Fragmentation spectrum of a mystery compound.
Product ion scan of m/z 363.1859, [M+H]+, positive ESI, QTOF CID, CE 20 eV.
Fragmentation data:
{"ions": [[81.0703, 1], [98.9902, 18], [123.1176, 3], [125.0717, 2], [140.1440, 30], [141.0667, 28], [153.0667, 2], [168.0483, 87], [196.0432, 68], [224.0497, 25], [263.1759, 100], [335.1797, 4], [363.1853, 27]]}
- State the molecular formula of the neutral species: C18H26N4O2S
- Predicted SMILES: Cc1nnsc1C(=O)N1CCCC1C(=O)N1CCCC1C1CCCC1
